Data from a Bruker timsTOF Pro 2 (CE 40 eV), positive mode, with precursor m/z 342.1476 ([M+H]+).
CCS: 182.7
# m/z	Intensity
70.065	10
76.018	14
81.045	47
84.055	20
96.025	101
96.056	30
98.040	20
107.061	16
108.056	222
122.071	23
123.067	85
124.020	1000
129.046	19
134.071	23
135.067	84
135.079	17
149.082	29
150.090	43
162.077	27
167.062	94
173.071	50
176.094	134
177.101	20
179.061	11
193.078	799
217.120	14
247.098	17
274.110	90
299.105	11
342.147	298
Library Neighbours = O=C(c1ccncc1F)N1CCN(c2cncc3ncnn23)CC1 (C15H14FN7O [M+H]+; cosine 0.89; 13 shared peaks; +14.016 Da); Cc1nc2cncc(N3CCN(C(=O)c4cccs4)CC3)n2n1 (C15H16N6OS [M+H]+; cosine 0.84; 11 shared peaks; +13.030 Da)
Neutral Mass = 341.1400
Formula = C16H16FN7O
Name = 1-(3-fluoropyridine-4-carbonyl)-4-{2-methyl-[1,2,4]triazolo[1,5-a]pyrazin-5-yl}piperazine
Smiles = Cc1nc2cncc(N3CCN(C(=O)c4ccncc4F)CC3)n2n1
